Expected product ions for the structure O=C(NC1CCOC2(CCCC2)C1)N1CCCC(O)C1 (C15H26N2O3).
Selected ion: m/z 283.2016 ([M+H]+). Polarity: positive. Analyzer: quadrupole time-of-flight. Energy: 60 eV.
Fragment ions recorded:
0-5%: 65.038 [C5H5+] 82.028 [C4H4NO+] 85.065 [C5H9O+] 102.091 [C5H12NO+] | 5-30%: 82.065 [C5H8N+] 91.054 [C7H7+] 93.070 [C7H9+] | 30-100%: 67.054 [C5H7+] 77.038 [C6H5+] 79.054 [C6H7+] 84.081 [C5H10N+] 95.086 [C7H11+]
CCS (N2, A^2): 164.8
